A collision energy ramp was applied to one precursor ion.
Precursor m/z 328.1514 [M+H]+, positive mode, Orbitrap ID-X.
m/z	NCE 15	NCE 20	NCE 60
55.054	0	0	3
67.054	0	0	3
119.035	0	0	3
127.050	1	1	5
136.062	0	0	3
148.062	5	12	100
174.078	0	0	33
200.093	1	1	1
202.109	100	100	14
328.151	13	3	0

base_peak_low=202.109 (C10H12N5+); base_peak_high=148.062 (C6H6N5+)
Question: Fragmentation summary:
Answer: 202.109 C10H12N5+, 174.078 C8H8N5+, 148.062 C6H6N5+
Question: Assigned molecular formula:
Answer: C15H17N7O2
Question: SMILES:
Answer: COc1cnc(OC2CCN(c3ncnc4nc[nH]c34)CC2)nc1
